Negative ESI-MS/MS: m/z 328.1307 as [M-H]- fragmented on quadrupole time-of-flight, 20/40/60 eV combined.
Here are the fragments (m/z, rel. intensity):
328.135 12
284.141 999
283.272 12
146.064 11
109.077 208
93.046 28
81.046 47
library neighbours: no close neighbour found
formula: C17H19N3O4
precursor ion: C17H18N3O4-
fragments: 284.141 C16H18N3O2-, 109.077 C6H9N2-, 81.046 C4H5N2-
groups: carboxylic acid; amide; benzene ring; pyrazole
smiles: CCCc1cc(C(=O)NC(C(=O)O)c2ccc3c(c2)CCO3)[nH]n1
